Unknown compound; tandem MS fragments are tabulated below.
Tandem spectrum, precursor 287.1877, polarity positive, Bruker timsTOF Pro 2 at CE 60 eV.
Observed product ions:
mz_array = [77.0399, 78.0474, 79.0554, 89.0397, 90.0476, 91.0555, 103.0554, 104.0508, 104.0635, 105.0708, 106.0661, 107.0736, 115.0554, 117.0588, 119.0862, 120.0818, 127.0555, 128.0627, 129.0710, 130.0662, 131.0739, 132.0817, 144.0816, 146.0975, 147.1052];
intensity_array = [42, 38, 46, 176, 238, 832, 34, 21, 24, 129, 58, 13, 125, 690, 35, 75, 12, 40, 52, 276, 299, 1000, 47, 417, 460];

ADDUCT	[M+H]+
NEUTRAL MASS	286.1794
PRECURSOR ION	C16H23N4O+
FRAGMENTS	147.1052 C10H13N+, 146.0975 C10H12N+, 132.0817 C9H10N+, 131.0739 C9H9N+, 91.0555 C7H7+
DIAGNOSTIC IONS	91.0555 = benzyl/tropylium
FORMULA	C16H22N4O
RDBE	8
GROUPS	amide, aniline nitrogen, benzene ring, pyrazole
SMILES	CCC(Nc1cccc(Cn2nc(C)cc2C)c1)C(N)=O
